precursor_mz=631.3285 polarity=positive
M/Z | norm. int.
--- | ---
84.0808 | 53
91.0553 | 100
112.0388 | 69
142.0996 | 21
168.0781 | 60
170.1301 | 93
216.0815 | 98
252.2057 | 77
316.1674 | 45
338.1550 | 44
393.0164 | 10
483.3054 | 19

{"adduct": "[2M+H]+", "neutral_mass": "315.1617", "formula": "C14H25N3O3S", "smiles": "CC(CS(=O)(=O)N1CCCC(N2CCNC2=O)C1)C1CC1", "instrument": "Bruker timsTOF Pro 2", "collision_energy": "60 eV", "ccs": "253.9"}
